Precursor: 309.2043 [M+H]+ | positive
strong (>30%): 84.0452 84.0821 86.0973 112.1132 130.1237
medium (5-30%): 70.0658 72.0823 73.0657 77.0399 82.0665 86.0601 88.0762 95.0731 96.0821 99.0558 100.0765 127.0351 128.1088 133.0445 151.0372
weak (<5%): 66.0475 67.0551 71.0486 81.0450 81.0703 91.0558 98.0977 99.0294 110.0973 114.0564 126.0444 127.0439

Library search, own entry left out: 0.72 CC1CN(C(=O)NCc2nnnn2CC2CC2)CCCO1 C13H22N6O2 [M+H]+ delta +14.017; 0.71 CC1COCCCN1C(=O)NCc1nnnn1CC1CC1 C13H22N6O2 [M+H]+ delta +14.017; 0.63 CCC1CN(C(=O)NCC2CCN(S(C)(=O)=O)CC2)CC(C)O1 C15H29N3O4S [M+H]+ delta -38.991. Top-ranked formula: C14H24N6O2. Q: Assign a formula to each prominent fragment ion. 130.1237 C7H16NO+, 112.1132 C7H14N+, 86.0973 C5H12N+, 84.0821 C5H10N+, 84.0452 C4H6NO+. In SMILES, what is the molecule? CCC1CN(C(=O)NCc2nnnn2CC2CC2)CCCO1. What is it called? N-{[1-(cyclopropylmethyl)-1H-1,2,3,4-tetrazol-5-yl]methyl}-2-ethyl-1,4-oxazepane-4-carboxamide. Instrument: Bruker timsTOF Pro 2. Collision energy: 60 eV. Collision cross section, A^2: 171.4.
